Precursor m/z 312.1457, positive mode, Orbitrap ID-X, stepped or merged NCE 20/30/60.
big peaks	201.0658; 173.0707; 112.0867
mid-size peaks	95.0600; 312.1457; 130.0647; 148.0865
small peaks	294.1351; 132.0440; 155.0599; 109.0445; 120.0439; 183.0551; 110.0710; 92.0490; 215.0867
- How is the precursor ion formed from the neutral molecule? [M+H]+
- Neutral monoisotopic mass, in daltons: 311.1382
- Formula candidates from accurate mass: C16H17N5O2 (+0.6 ppm), C8H18F5N5O2 (+1.1 ppm), C13H18FN5O3 (-3.0 ppm); 14 CHNOPSFCl formulas within 5 ppm
- What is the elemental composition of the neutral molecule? C16H17N5O2
- Present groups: amide, benzene ring, pyrazole, pyrimidine
- Write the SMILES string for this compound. Cc1n[nH]c(C)c1NC(=O)CCc1nc(=O)c2ccccc2[nH]1
